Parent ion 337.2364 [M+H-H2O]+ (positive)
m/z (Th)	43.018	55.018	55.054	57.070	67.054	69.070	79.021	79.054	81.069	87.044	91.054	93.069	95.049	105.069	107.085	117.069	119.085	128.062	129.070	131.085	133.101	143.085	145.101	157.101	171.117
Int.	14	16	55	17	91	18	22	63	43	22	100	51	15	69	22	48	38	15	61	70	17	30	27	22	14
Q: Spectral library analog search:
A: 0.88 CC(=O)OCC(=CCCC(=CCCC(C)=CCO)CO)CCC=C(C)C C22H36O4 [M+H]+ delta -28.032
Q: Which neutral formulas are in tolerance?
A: C13H31FN6O4 (+1.7 ppm), C20H34O5 (-2.6 ppm), C16H30F4N4 (-2.7 ppm), C24H34S (+4.4 ppm); 12 CHNOPSFCl formulas within 5 ppm
Q: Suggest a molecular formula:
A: C20H34O5
Q: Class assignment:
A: Lipids and lipid-like molecules > Fatty Acyls > Eicosanoids
Q: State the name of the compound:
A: (Z)-7-[(1R,3R,5S)-3,5-dihydroxy-2-[(E,3S)-3-hydroxyoct-1-enyl]cyclopentyl]hept-5-enoic acid
Q: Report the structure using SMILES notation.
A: CCCCCC(O)C=CC1C(O)CC(O)C1CC=CCCCC(=O)O
Q: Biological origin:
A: Larix sibirica, Homo sapiens, Allium sativum and others
Q: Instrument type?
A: Orbitrap ID-X
Q: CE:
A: NCE 60%
